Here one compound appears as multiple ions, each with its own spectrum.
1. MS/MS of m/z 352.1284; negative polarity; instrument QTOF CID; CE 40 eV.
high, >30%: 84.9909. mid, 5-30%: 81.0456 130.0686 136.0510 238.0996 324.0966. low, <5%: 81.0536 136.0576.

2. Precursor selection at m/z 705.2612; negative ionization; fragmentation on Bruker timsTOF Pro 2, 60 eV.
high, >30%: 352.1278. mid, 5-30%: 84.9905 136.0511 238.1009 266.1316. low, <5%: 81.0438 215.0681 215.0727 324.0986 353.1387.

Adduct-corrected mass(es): 353.1357 from 352.1284 as [M-H]-; 353.1342 from 705.2612 as [2M-H]-.
1. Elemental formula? C17H18F3N3O2
2. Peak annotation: from the [M-H]- precursor, 324.0966 C15H13F3N3O2-, 136.0510 C6H6N3O-, 84.9909 CF3O-, 81.0456 C4H5N2-
3. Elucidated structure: Cc1c[nH]nc1C(=O)NCC1(c2cccc(OC(F)(F)F)c2)CCC1
